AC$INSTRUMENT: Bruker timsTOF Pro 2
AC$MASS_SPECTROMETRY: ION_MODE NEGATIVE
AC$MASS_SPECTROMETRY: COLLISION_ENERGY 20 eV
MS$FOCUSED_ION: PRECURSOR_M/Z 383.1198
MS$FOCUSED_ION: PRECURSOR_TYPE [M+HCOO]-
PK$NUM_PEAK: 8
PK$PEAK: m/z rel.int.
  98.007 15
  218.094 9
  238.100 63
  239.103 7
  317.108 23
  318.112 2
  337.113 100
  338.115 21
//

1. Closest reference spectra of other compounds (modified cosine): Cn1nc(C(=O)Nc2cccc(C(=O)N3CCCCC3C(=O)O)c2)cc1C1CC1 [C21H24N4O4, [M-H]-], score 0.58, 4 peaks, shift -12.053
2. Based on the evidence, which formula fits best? C15H19FN4O2S
3. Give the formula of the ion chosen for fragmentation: C16H20FN4O4S-
4. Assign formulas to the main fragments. 337.113 C15H18FN4O2S-, 317.108 C15H17N4O2S-, 238.100 C11H13FN3O2-
5. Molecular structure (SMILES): Cc1cc(CN2CC(F)CC2CNC(=O)Nc2ccsc2)on1
